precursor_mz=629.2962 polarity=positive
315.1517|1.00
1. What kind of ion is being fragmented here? [2M+H]+
2. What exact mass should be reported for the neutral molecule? 314.1442
3. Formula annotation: C15H20F2N2O3
4. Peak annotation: 315.1517 C15H21F2N2O3+
5. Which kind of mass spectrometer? Bruker timsTOF Pro 2
6. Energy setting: 20 eV
7. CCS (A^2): 251.3
